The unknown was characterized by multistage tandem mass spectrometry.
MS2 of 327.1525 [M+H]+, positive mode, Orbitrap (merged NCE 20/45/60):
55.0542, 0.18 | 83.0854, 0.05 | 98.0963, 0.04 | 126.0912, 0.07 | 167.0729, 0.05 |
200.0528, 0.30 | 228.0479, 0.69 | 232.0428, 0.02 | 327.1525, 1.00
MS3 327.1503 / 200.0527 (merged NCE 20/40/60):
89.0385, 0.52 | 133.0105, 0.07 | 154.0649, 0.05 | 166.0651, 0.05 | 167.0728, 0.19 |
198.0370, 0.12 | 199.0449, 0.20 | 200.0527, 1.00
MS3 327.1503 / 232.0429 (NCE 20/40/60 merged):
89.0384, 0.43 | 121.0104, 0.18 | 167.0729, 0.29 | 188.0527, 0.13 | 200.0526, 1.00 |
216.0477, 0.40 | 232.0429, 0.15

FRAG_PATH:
C19H23N2OS+, minus C7H13NO gives C12H10NS+
FORMULA: C19H22N2OS
NAME: 1-[4-(2-CYCLOPROPYL-1,3-THIAZOL-4-YL)BENZOYL]AZEPANE
SMILES: O=C(c1ccc(-c2csc(C3CC3)n2)cc1)N1CCCCCC1
